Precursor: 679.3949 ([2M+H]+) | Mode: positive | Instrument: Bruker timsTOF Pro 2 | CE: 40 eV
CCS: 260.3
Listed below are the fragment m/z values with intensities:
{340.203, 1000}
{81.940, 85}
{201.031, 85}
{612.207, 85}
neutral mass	339.1947
formula	C20H25N3O2
precursor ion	C40H51N6O4+
fragments	340.203 C20H26N3O2+
